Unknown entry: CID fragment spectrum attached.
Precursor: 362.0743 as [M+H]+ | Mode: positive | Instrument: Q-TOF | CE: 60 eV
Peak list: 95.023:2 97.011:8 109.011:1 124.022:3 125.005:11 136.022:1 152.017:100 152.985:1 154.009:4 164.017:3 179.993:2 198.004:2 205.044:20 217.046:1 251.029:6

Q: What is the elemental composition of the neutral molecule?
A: C15H15N5O2S2
Q: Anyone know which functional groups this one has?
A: amide, thioether, thiophene, pyrazole, pyrimidine
Q: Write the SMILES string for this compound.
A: NC(=O)c1cnn(CCc2nc3sc4c(c3c(=O)[nH]2)CCSC4)c1
